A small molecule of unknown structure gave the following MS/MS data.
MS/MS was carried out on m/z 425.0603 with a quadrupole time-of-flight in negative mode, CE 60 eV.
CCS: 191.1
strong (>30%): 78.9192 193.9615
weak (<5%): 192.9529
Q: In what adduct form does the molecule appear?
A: [M-H]-
Q: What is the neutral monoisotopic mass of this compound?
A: 426.0691
Q: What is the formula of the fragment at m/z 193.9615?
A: C8H5BrN-
Q: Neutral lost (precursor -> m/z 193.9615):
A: C12H13N3O2
Q: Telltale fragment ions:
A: 78.9192 = bromide
Q: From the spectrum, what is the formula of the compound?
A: C20H19BrN4O2
Q: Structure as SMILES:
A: CC(NC(=O)c1cc2cc(Br)ccc2[nH]1)c1cccc(N2CCNC2=O)c1
Q: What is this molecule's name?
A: 5-bromo-N-{1-[3-(2-oxoimidazolidin-1-yl)phenyl]ethyl}-1H-indole-2-carboxamide
